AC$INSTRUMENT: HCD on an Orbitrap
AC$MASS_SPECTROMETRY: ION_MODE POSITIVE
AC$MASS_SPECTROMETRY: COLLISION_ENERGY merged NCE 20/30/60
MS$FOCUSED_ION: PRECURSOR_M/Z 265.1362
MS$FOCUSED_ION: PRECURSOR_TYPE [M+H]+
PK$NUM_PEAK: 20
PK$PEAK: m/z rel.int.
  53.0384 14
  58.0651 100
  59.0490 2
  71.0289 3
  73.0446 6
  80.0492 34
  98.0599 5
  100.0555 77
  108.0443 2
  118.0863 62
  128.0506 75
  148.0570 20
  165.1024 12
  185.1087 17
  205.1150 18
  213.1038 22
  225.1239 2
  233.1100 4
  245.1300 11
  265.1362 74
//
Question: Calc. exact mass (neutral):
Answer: 264.1285
Question: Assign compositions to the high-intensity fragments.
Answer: 128.0506 C6H7FNO+, 100.0555 C5H7FN+, 58.0651 C3H8N+
Question: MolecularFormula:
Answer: C11H18F2N2O3
Question: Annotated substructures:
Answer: ester; amide; methoxy; secondary amine; piperidine
Question: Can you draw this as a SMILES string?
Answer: CCC(NC(=O)C1CCNCC1(F)F)C(=O)OC
Question: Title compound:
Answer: methyl 2-[(3,3-difluoropiperidin-4-yl)formamido]butanoate
